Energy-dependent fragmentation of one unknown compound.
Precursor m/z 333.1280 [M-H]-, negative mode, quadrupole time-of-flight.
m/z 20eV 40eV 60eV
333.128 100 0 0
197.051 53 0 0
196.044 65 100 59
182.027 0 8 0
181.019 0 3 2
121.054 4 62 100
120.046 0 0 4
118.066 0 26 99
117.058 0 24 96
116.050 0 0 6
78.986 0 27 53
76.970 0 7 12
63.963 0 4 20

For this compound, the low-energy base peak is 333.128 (C17H21N2O3S-) and the high-energy base peak is 121.054 (C7H7NO-).
Question: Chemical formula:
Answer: C17H22N2O3S
Question: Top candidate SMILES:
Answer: COc1cc(C)ccc1NC(C)c1ccc(NS(C)(=O)=O)cc1
Question: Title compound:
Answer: N-(4-{1-[(2-methoxy-4-methylphenyl)amino]ethyl}phenyl)methanesulfonamide
